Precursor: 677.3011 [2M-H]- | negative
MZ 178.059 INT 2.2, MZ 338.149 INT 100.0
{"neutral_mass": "339.1558", "formula": "C17H20F3N3O", "precursor_ion": "C34H39F6N6O2-", "fragments": "338.149 C17H19F3N3O-", "rdbe": "8", "groups": "amide; benzene ring; pyrazole; trifluoromethyl", "smiles": "Cc1ccc(CC(C)C(=O)Nc2c(C)c(C(F)(F)F)nn2C)cc1", "name": "N-[1,4-dimethyl-3-(trifluoromethyl)-1H-pyrazol-5-yl]-2-methyl-3-(4-methylphenyl)propanamide", "instrument": "Bruker timsTOF Pro 2", "collision_energy": "stepped 20/40/60 eV", "ccs": "244.9"}
